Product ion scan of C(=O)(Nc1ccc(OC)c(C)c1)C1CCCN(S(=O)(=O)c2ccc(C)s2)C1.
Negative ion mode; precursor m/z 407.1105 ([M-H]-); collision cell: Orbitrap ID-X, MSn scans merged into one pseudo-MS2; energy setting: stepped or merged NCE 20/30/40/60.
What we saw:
148.0405:100[C8H6NO2-] 232.1216:70[C13H16N2O2-] 247.1448:59[C14H19N2O2-] 97.0117:57[C5H5S-] 160.9732:24[C5H5O2S2-] 92.0506:18[C6H6N-] 120.0456:14[C7H6NO-] 121.0533:13[C7H7NO-] 407.1105:10[C19H23N2O4S2-] 392.0873:7[C18H20N2O4S2-] 56.9803:5 41.9984:4[CNO-]
